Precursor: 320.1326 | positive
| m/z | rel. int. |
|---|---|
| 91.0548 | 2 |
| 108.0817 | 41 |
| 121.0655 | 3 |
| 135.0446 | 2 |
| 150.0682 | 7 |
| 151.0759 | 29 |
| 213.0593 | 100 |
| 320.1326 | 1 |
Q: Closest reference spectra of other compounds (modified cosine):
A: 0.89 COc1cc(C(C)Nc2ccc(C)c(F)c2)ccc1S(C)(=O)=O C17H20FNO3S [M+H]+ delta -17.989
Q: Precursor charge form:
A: [M+H]+
Q: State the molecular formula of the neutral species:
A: C17H21NO3S
Q: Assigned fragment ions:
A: 213.0593 C10H13O3S+; 108.0817 C7H10N+
Q: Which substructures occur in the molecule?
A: sulfone; methoxy; aniline nitrogen; benzene ring
Q: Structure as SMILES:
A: COc1cc(C(C)Nc2cccc(C)c2)ccc1S(C)(=O)=O
Q: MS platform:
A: Bruker timsTOF Pro 2
Q: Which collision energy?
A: 20 eV
Q: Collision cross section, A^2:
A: 245.3
